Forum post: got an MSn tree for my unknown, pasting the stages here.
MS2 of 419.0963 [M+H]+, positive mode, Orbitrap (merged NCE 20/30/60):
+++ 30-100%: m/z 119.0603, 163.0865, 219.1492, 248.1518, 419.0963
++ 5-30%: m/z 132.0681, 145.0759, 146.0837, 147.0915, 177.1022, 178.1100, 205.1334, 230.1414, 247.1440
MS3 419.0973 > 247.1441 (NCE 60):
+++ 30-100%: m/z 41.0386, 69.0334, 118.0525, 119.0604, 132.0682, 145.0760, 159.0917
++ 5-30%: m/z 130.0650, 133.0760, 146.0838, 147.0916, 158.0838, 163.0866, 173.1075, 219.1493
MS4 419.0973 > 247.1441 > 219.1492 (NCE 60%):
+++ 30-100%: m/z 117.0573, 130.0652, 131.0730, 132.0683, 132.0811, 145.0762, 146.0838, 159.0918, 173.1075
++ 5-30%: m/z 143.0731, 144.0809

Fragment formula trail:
C20H24BrN2O3+ -(C6H5BrO)-> C14H19N2O2+ -(CO)-> C13H19N2O+
Question: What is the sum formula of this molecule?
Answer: C20H23BrN2O3
Question: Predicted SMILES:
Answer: CC(C)(Oc1ccc(Br)cc1)C(=O)Nc1ccccc1N1CCOCC1
